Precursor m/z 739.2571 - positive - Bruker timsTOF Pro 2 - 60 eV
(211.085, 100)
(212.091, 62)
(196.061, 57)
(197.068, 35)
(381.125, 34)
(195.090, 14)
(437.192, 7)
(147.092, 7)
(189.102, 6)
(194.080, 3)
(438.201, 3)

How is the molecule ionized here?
[2M+Na]+
Monoisotopic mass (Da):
358.1351
Composition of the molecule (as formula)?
C19H22N2O3S
What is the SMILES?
CCc1ccc(S(=O)(=O)N2CCCc3cccc(NC(C)=O)c32)cc1
